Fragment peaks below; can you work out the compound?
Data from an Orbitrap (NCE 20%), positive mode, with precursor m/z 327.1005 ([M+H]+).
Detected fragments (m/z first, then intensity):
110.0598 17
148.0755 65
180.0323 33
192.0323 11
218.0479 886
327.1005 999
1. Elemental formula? C17H15ClN4O
2. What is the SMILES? n1cnc(N2CC(Oc3ccnc(C)c3)C2)c2cc(Cl)ccc12
